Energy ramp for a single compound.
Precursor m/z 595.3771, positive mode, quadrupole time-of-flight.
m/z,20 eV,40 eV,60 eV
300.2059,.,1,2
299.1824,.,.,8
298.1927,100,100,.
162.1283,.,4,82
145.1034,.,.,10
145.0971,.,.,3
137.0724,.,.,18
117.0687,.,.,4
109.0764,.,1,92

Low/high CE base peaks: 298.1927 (C18H24N3O+) / 109.0764 (C6H9N2+).
- So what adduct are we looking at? [2M+H]+
- Major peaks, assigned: 298.1927 C18H24N3O+, 162.1283 C11H16N+, 137.0724 C7H9N2O+, 109.0764 C6H9N2+
- Which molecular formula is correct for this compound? C18H23N3O
- What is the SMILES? Cc1ccccc1C1CCN(C(=O)Cc2c(C)n[nH]c2C)C1
